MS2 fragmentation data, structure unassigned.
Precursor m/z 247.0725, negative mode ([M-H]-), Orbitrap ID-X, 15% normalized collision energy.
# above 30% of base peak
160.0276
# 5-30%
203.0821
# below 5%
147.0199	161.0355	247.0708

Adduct [M-H]- -> M = 247.0725 + 1.0073 = 248.0798 Da
Exam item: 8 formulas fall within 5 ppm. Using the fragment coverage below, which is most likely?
C12H12N2O4 +0.3 ppm, 100%
C12H18ClFS -1.6 ppm, 0%
C9H16ClF3O2 +2.8 ppm, 100%
C8H16F3O3P +3.5 ppm, 99%
C7H13ClN6O2 +3.7 ppm, 99%
Tie-break: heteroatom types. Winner C12H12N2O4 (+0.3 ppm, RDBE 8); runner-up C9H16ClF3O2 needs more element kinds.
How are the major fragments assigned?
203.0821 C11H11N2O2-, loss of carbon dioxide (CO2)
160.0276 C8H4N2O2-, loss of C4H7O2
Portions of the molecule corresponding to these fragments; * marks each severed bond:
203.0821 *C(C(C)C)N1C(=O)c2ccncc2C1=O
160.0276 *C(*)N1C(=O)c2ccncc2C1=O
Assigned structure CC(C)C(C(=O)O)N1C(=O)c2ccncc2C1=O; molecular formula C12H12N2O4.
